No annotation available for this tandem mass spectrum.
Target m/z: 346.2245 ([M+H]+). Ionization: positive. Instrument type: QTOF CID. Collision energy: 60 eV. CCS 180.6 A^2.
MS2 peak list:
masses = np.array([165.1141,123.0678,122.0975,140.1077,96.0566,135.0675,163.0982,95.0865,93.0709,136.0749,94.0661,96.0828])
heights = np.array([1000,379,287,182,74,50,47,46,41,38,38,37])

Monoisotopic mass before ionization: 345.2165
Assign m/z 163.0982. C8H11N4+
Which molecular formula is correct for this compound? C18H27N5O2
Identify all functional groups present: amide; aniline nitrogen; piperidine; pyrrolidine; pyrimidine
Q: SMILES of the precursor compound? CC(=O)N1CCC(CCC(=O)Nc2cncnc2N2CCCC2)CC1
